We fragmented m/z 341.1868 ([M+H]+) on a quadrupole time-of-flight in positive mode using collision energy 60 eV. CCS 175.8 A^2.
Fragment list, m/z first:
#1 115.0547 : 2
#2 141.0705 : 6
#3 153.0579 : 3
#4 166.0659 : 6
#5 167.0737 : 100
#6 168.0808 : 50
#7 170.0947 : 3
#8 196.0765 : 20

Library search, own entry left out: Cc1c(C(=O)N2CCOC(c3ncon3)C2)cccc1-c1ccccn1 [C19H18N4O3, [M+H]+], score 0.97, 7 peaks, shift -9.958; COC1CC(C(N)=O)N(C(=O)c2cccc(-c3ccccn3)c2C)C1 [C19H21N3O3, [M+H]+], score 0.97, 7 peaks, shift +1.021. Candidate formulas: C20H24N2O3 (+2.4 ppm), C12H28N4O5S (+4.4 ppm), C10H22F6N6 (-4.4 ppm), C15H33ClN2S2 (+6.3 ppm); 41 CHNOPSFCl formulas within 10 ppm. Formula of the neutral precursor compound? C20H24N2O3. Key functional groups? amide, benzene ring, pyridine. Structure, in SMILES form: Cc1c(C(=O)NC(C)COC2CCOC2)cccc1-c1ccccn1.
